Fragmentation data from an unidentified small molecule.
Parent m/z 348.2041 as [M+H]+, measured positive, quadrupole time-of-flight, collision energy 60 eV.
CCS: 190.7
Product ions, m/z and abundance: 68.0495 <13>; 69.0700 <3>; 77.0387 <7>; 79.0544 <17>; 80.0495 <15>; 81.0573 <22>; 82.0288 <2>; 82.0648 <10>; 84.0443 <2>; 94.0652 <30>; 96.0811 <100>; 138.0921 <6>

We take [M+H]+, so the intact neutral weighs 348.2041 - 1.0073 = 347.1968 Da.
Of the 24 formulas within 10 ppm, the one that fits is C17H25N5O3 (+3.1 ppm, RDBE 8).
Fragment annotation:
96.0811 C6H10N+, loss of C11H16N4O3
94.0652 C6H8N+, loss of C11H18N4O3
81.0573 C5H7N+, loss of C12H19N4O3
80.0495 C5H6N+, loss of C12H20N4O3
79.0544 C6H7+, loss of C11H19N5O3
These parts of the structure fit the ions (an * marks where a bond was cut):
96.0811 *CN1CCC(*)CC1
94.0652 *CN1CCC(*)CC1
81.0573 *C1CCN(*)CC1
80.0495 *C1CCN(*)CC1
The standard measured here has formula C17H25N5O3 and structure n1nc(C(=O)OC)cn1C1CCN(Cc2ncc(C(C)(C)C)o2)CC1.
